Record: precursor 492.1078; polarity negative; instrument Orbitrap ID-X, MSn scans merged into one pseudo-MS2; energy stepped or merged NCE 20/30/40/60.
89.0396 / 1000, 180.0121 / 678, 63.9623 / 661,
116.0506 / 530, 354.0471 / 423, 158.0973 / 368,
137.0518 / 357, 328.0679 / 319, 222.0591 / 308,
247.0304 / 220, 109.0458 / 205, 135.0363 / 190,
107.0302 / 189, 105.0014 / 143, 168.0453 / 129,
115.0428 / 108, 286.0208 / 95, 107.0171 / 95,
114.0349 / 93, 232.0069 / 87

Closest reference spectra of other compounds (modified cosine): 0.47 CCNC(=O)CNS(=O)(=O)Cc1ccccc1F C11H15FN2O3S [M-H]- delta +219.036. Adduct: [M-H]-. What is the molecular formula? C22H24FN3O5S2. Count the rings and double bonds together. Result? 12. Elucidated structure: CCCS(=O)(=O)c1c(S(=O)(=O)CCC)c2ccccn2c1C(=O)NN=Cc1cccc(F)c1. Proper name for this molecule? N'-(3-fluorobenzylidene)-1,2-bis(propylsulfonyl)-3-indolizinecarbohydrazide.
